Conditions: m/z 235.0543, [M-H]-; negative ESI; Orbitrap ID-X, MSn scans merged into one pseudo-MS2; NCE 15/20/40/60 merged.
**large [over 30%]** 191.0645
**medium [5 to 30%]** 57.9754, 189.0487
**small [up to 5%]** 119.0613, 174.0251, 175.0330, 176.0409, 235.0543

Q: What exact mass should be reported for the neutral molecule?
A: 236.0619
Q: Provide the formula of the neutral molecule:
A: C11H12N2O2S
Q: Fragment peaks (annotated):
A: 191.0645 C10H11N2S-; 189.0487 C10H9N2S-; 176.0409 C9H8N2S-
Q: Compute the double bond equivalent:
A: 7
Q: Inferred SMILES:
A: CCc1nc(C)c2c(C)c(C(=O)O)sc2n1
